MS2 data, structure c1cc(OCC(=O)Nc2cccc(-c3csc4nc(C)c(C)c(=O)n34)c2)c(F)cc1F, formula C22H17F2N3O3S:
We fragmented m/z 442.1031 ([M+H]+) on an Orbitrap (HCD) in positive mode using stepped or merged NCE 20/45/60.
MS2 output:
98.0596 208
143.0299 121
156.0348 369
157.0422 95
180.0351 81
226.0554 112
230.0383 98
242.0745 124
243.0821 166
254.0503 117
256.0531 179
258.0326 263
270.0720 154
271.0769 237
284.0851 414
295.0775 102
296.0850 106
298.0643 91
312.0800 999
442.1036 805
